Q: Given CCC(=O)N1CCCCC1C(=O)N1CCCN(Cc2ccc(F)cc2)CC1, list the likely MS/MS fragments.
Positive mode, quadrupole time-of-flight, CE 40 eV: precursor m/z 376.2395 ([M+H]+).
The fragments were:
- +++ (>30%): 140.1074 [C8H14NO+] / 84.0810 [C5H10N+]
- ++ (5-30%): 168.1024 [C9H14NO2+]
- + (<5%): 209.1455 [C12H18FN2+]
Ion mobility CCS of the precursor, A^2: 186.0
